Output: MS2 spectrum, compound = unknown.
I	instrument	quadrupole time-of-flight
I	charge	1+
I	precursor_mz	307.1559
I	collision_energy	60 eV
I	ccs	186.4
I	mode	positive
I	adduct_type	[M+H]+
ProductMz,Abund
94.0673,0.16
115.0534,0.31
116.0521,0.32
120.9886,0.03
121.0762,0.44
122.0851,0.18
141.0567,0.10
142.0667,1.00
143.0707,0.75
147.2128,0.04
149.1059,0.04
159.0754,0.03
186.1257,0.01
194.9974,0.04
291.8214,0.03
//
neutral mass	306.1481
precursor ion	C18H19N4O+
formula	C18H18N4O
rdbe	12
groups	amide, benzene ring, pyridine, imidazole
smiles	O=C(NCc1ccc2ncccc2c1)C1CCn2cncc2C1
